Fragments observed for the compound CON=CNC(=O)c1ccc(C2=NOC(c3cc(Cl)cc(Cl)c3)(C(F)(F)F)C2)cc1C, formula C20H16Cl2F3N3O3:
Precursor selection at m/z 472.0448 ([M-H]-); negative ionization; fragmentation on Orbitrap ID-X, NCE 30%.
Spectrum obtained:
184.0513 468
200.0462 595
202.0618 456
219.9903 473
232.0721 727
370.0136 447
440.0166 762
472.0424 999
